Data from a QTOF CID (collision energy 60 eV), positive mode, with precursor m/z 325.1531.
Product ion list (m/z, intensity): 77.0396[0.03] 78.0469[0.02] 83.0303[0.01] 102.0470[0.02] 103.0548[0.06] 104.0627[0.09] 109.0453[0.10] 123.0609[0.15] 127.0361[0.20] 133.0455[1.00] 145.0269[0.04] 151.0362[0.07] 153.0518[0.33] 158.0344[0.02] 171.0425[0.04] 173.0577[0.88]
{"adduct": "[M+H]+", "neutral_mass": "324.1449", "formula": "C17H19F3N2O", "groups": "secondary amine; benzene ring; trifluoromethyl", "smiles": "Cc1cc(C(F)(F)F)ccc1CNCc1noc2c1CCCC2"}
